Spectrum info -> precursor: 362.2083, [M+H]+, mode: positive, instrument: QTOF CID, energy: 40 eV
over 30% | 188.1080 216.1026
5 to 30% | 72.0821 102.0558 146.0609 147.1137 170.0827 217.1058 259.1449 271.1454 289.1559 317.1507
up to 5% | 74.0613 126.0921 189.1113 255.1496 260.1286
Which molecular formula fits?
C19H27N3O4
Propose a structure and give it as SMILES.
Cc1ccc(N2CCC(C(=O)N(CCN(C)C)CC(=O)O)C2=O)cc1C
Name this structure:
2-{N-[2-(dimethylamino)ethyl]-1-[1-(3,4-dimethylphenyl)-2-oxopyrrolidin-3-yl]formamido}acetic acid
